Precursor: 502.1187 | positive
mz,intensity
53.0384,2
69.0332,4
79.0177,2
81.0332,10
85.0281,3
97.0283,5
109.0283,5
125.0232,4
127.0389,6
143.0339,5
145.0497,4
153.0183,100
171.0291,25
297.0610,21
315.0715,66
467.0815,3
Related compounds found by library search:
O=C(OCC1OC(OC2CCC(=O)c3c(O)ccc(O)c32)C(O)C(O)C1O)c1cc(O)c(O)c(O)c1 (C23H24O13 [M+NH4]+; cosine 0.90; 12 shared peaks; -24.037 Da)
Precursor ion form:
[M+NH4]+
Give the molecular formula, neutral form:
C20H20O14
Fragment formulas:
315.0715 C13H15O9+, 171.0291 C7H7O5+, 153.0183 C7H5O4+
What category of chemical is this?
Phenylpropanoids and polyketides / Tannins
Biosynthesis-based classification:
Shikimates and Phenylpropanoids / Phenolic acids (C6-C1) / Gallotannins
Best-matching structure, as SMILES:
O=C(OCC1OC(OC(=O)c2cc(O)c(O)c(O)c2)C(O)C(O)C1O)c1cc(O)c(O)c(O)c1
Occurs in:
Phyllanthus emblica, Terminalia chebula, among others
Instrument:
Orbitrap ID-X
Energy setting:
merged NCE 15/20/60
